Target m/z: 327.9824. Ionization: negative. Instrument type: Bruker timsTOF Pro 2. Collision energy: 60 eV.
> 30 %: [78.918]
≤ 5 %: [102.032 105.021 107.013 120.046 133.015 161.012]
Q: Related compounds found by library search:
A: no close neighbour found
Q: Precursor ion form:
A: [M-H]-
Q: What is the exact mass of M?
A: 328.9899
Q: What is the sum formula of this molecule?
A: C12H12BrNO5
Q: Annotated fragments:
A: 78.918 Br-
Q: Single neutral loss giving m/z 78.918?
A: C12H11NO5
Q: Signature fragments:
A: 78.918 = bromide
Q: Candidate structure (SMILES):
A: CC(NC(=O)c1cc(Br)c2c(c1)OCCO2)C(=O)O
